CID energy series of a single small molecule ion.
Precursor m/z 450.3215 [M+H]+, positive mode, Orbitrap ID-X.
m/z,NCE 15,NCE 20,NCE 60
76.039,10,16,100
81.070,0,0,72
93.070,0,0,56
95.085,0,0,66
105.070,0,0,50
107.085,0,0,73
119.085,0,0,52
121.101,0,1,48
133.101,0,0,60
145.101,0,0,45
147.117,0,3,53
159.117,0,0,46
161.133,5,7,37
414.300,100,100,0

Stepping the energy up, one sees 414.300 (C26H40NO3+) lose its lead to 76.039 (C2H6NO2+).
Q: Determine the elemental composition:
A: C26H43NO5
Q: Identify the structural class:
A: Lipids and lipid-like molecules > Steroids and steroid derivatives > Bile acids, alcohols and derivatives
Q: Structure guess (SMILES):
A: CC(CCC(=O)NCC(=O)O)C1CCC2C3C(O)CC4CC(O)CCC4(C)C3CCC12C
